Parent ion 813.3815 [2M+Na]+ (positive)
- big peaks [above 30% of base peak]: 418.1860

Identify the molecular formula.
C21H25N5O3
Which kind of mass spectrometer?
Bruker timsTOF Pro 2
Energy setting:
60 eV
CCS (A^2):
271.9
